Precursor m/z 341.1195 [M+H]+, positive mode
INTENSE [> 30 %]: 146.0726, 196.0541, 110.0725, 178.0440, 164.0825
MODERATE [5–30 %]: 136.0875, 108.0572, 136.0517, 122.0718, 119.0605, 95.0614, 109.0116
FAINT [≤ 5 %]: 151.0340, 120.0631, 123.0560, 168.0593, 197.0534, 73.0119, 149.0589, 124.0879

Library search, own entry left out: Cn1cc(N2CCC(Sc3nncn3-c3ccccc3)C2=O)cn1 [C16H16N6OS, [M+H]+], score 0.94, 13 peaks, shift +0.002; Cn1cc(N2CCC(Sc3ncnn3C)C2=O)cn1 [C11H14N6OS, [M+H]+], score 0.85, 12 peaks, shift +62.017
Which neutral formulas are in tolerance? C15H20F4O2S (+0.6 ppm), C18H19F3OS (+4.0 ppm), C16H16N6OS (+4.7 ppm), C12H22Cl2F4N2 (+7.7 ppm); 80 CHNOPSFCl formulas within 10 ppm
What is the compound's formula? C16H16N6OS
Ion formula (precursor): C16H17N6OS+
Please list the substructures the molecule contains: lactam; thioether; benzene ring; pyrazole
Structure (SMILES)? O=C1C(Sc2ncn(-c3ccccc3)n2)CCN1c1cnn(C)c1
Which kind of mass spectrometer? Bruker timsTOF Pro 2
CE: 40 eV
Collision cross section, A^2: 182.2
